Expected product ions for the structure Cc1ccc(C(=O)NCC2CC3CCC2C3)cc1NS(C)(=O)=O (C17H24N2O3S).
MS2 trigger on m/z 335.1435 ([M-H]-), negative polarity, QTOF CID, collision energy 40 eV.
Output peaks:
> 63.9620|7% <O2S->
> 76.9693|6% <CHO2S->
> 78.9851|81% <CH3O2S->
> 256.1580|73% <C16H20N2O->
> 257.1660|94% <C16H21N2O->
> 335.1438|100% <C17H23N2O3S->
